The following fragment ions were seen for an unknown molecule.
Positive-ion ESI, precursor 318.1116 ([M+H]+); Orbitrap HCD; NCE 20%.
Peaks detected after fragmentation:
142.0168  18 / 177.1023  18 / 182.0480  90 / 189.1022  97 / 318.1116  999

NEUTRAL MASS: 317.1043
FORMULA: C15H16ClN5O
RDBE: 10
SMILES: c1cc(C2CC2)nn(CC2CN(c3ncc(Cl)cn3)C2)c1=O
